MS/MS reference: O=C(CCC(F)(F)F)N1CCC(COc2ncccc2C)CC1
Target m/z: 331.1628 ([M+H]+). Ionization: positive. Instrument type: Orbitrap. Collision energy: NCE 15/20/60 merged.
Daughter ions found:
44.049 (3, C2H6N+), 98.096 (100, C6H12N+), 110.060 (14, C6H8NO+), 125.021 (3, C4H4F3O+), 222.110 (98, C10H15F3NO+), 331.163 (13, C16H22F3N2O2+)
